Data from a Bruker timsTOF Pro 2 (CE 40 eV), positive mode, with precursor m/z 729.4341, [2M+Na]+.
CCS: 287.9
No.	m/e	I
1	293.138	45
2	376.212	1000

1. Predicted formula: C20H27N5O
2. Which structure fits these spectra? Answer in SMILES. CC(C)(C)C1CN(C(=O)c2cn(C3CCCNC3)nn2)c2ccccc21
3. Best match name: 3-tert-butyl-1-[1-(piperidin-3-yl)-1H-1,2,3-triazole-4-carbonyl]-2,3-dihydro-1H-indole
